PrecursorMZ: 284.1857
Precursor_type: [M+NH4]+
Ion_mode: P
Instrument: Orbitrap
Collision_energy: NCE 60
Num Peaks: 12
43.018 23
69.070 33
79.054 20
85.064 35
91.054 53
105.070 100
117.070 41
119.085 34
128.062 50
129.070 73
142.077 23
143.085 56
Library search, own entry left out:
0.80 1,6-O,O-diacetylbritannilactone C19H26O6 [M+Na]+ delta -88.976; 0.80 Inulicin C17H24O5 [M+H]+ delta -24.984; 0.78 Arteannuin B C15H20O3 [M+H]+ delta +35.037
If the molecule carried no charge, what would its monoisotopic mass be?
266.1518
Composition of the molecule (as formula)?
C15H22O4
Label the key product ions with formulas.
143.085 C11H11+; 129.070 C10H9+; 128.062 C10H8+; 119.085 C9H11+; 117.070 C9H9+; 105.070 C8H9+; 91.054 C7H7+; 85.064 C5H9O+
Any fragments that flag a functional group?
69.070 = prenyl cation
Identify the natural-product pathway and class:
Terpenoids; Sesquiterpenoids
Molecular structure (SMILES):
C=C1C(=O)OC2CC(C)=C(C(C)CCCO)C(O)C12
Which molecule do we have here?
britannilactone
